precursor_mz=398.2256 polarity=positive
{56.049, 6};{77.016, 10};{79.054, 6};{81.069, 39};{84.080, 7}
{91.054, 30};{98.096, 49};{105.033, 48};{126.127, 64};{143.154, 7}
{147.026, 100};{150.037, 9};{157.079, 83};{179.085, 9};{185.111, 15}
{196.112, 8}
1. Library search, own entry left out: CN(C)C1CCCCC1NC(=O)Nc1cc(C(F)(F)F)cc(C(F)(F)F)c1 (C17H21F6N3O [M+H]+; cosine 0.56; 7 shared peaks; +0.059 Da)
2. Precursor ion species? [M+H]+
3. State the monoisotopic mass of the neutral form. 397.2188
4. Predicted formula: C23H31N3OS
5. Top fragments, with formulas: 157.079 C7H13N2S+; 126.127 C8H16N+; 105.033 C7H5O+; 98.096 C6H12N+; 81.069 C6H9+
6. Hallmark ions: 91.054 = benzyl/tropylium
7. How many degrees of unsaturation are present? 10
8. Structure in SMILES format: CN(C)C1CCCCC1NC(=S)NC(c1ccccc1)C(O)c1ccccc1
9. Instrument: Orbitrap ID-X
10. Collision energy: 60% (normalized)
